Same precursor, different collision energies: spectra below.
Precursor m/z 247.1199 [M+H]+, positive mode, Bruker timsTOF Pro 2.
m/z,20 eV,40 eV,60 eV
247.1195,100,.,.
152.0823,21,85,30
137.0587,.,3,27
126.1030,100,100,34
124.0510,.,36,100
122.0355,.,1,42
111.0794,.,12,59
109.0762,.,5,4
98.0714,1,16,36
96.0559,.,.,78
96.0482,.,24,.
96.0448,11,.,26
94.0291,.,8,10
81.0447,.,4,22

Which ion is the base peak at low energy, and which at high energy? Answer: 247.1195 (C12H15N4O2+) and 124.0510 (C5H6N3O+), respectively.
1. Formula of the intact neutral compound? C12H14N4O2
2. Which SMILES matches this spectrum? CCc1cc(NC(=O)c2ncccc2O)n(C)n1
